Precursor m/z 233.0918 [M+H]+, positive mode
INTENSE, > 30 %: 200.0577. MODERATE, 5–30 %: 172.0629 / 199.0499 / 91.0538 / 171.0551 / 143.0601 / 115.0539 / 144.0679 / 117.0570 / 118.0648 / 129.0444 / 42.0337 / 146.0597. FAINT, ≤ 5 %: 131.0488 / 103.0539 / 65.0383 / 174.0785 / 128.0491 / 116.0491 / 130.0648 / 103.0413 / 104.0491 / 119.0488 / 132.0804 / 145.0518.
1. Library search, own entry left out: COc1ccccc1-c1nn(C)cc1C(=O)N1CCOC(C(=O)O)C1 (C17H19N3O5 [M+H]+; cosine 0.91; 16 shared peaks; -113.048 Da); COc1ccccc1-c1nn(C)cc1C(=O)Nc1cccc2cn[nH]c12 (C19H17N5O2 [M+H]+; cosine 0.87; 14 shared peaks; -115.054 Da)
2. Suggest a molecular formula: C12H12N2O3
3. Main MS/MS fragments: 200.0577 C11H8N2O2+; 199.0499 C11H7N2O2+; 172.0629 C10H8N2O+; 171.0551 C10H7N2O+; 144.0679 C9H8N2+; 143.0601 C9H7N2+; 91.0538 C7H7+; 65.0383 C5H5+
4. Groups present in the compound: carboxylic acid, methoxy, benzene ring, pyrazole
5. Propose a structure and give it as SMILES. COc1ccccc1-c1nn(C)cc1C(=O)O
6. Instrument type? Orbitrap ID-X
7. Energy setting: NCE 60
